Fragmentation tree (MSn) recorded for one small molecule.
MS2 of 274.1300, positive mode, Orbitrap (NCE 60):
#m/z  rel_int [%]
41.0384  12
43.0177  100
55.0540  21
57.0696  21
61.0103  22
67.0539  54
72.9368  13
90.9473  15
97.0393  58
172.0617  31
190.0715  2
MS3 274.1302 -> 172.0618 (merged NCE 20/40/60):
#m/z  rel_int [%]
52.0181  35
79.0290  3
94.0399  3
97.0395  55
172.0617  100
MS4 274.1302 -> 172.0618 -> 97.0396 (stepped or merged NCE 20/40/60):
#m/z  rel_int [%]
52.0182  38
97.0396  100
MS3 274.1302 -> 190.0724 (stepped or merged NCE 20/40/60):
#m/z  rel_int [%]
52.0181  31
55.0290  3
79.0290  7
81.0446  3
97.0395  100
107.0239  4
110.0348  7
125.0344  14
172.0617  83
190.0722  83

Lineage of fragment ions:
C13H16N5O2+ -(C5H10O2)-> C8H6N5+
C13H16N5O2+ -(C5H8O)-> C8H8N5O+
Adduct	[M+H]+
Formula	C13H15N5O2
Smiles	O=C(Nc1cnn(CC2CCCO2)c1)c1cnccn1
